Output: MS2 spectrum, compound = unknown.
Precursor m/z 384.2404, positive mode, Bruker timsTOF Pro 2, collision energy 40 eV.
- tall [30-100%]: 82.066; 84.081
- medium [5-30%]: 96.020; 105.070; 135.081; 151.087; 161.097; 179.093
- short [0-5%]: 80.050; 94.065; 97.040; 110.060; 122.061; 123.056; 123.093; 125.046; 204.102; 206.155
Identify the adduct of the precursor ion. [M+H]+. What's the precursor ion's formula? C21H30N5O2+. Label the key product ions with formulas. 179.093 C8H11N4O+; 84.081 C5H10N+; 82.066 C5H8N+. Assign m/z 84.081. C5H10N+. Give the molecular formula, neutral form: C21H29N5O2. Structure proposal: C1CC(n2cc(C(=O)N3CCC(Oc4c(C)cccc4C)CC3)nn2)CCN1.
